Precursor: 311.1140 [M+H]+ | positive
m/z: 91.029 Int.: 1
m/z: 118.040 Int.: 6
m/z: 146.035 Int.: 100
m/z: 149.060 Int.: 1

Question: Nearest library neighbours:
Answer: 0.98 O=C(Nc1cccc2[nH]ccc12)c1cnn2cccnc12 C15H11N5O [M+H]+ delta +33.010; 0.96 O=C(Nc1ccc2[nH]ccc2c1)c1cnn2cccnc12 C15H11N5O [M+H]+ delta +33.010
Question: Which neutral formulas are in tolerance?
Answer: C16H14N4O3 (+0.4 ppm), C8H15F5N4O3 (+0.9 ppm), C12H19FO8 (+1.1 ppm), C9H19FN6OS2 (+6.9 ppm), C14H21F3S2 (+9.8 ppm); 46 CHNOPSFCl formulas within 10 ppm
Question: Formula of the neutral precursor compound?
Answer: C16H14N4O3
Question: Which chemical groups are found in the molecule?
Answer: amide; benzene ring; pyrazole; pyrimidine
Question: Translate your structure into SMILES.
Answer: O=C(NCCc1ccc2c(c1)OCO2)c1cnn2cccnc12
Question: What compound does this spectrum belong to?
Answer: N-[2-(1,3-dioxaindan-5-yl)ethyl]pyrazolo[1,5-a]pyrimidine-3-carboxamide
Question: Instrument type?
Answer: Bruker timsTOF Pro 2
Question: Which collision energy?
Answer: 40 eV
Question: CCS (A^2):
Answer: 242.9
